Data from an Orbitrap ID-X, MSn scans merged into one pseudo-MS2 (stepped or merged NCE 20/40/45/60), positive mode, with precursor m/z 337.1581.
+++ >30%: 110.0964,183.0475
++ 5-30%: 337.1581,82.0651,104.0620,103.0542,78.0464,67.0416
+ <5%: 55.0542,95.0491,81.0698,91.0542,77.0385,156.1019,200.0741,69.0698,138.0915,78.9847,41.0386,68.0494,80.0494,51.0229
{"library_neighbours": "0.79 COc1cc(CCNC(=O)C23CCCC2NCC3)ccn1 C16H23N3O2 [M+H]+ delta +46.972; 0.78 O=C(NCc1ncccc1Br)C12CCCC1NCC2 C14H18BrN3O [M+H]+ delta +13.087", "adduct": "[M+H]+", "candidate_formulas": "C17H24N2O3S (+0.2 ppm), C7H20ClF3N10 (-1.4 ppm), C10H24N8OS2 (-1.9 ppm), C17H22ClFN4 (-2.6 ppm), C19H25ClO3 (+4.8 ppm); 24 CHNOPSFCl formulas within 5 ppm", "formula": "C17H24N2O3S", "fragments": "183.0475 C9H11O2S+, 110.0964 C7H12N+, 104.0620 C8H8+, 103.0542 C8H7+, 82.0651 C5H8N+, 78.0464 C6H6+, 67.0416 C4H5N+, 55.0542 C4H7+", "diagnostic_ions": "91.0542 = benzyl/tropylium; 77.0385 = phenyl", "smiles": "CS(=O)(=O)c1ccccc1CCNC(=O)C12CCCC1NCC2"}
